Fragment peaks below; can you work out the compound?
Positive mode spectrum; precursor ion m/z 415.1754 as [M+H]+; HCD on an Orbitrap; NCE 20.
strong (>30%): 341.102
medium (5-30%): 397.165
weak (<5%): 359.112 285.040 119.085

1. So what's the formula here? C23H26O7
2. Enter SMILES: CC(C)=CCc1c(O)cc2oc3cc(O)c(O)c(CCC(C)(C)O)c3c(=O)c2c1O
3. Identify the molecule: Garcinone C
4. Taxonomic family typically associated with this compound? Clusiaceae
